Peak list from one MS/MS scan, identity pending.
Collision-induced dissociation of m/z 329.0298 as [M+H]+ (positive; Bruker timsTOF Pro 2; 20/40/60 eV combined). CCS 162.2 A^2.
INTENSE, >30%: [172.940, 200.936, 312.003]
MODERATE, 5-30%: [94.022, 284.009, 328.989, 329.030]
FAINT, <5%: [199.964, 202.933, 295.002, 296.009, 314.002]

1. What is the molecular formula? C13H14BrFN2O2
2. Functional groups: amide, benzene ring, piperidine, aryl fluoride, aryl bromide
3. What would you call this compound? 1-(4-bromo-3-fluorobenzoyl)piperidine-3-carboxamide
4. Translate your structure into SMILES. NC(=O)C1CCCN(C(=O)c2ccc(Br)c(F)c2)C1
